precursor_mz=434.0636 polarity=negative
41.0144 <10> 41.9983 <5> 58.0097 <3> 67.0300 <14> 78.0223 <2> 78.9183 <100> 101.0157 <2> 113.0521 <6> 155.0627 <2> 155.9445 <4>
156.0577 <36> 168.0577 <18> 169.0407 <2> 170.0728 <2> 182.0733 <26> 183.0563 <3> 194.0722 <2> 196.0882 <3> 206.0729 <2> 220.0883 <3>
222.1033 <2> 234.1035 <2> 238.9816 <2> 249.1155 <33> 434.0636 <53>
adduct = [M-H]-
neutral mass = 435.0706
formula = C18H19BrFN5O2
diagnostic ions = 78.9183 = bromide, 41.9983 = cyanate
smiles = CCc1nc(N2CC3CN(C(=O)c4cncc(Br)c4)CC3C2)[nH]c(=O)c1F
instrument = Orbitrap ID-X, MSn scans merged into one pseudo-MS2
collision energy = stepped or merged NCE 20/40/60
